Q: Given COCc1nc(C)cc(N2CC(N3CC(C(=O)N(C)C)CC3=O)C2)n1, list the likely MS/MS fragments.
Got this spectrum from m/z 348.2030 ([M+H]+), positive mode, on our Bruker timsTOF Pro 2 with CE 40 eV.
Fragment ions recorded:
(93.045 m/z, 0.23)  (119.061 m/z, 0.18)  (134.072 m/z, 0.14)  (140.071 m/z, 0.24)  (151.076 m/z, 0.31)  (160.088 m/z, 0.34)  (166.099 m/z, 0.89)  (192.114 m/z, 1.00)  (221.141 m/z, 0.08)  (257.140 m/z, 0.10)  (330.193 m/z, 0.14)  (348.204 m/z, 0.17)
